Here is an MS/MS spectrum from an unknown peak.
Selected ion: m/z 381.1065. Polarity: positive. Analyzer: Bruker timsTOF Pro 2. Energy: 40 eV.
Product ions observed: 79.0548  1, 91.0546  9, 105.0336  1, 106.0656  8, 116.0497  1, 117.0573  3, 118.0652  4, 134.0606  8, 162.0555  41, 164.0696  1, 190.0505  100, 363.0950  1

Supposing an [M+H]+ ion, M works out to 381.1065 - 1.0073 = 380.0992 Da.
Elemental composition C18H15F3N2O4 (+2.2 ppm, RDBE 11), picked from 166 formulas within 10 ppm.
Main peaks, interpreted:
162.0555 C9H8NO2+, loss of C9H8F3NO2
134.0606 C8H8NO+, loss of C10H8F3NO3
118.0652 C8H8N+, loss of C10H8F3NO4
117.0573 C8H7N+, loss of C10H9F3NO4
106.0656 C7H8N+, loss of C11H8F3NO4
Output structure O=C(Nc1ccc(F)cc1OCC(F)F)c1cccc(N2CCOC2=O)c1, formula C18H15F3N2O4.
